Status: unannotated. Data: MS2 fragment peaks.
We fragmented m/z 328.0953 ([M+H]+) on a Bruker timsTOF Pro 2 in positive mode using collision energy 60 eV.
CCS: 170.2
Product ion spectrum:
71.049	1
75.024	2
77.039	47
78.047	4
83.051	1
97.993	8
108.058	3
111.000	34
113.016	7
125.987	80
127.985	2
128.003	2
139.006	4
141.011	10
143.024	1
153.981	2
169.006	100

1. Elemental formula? C15H18ClNO5
2. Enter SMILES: COc1ccc(C(=O)NC2(CC(=O)O)CCOCC2)c(Cl)c1
